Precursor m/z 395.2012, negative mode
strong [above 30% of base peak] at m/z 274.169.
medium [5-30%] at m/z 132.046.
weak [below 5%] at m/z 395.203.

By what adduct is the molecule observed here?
[M-H]-
Neutral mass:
396.2083
Elemental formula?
C20H32N2O4S
Exercise: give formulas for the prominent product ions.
274.169 C16H22N2O2-; 132.046 C8H6NO-
Number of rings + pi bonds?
6
Candidate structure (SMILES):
CCCCN1CCOCC1C(=O)Nc1cccc(CS(=O)(=O)C(C)(C)C)c1
Instrument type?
Bruker timsTOF Pro 2
Collision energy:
40 eV
Collision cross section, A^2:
198.6
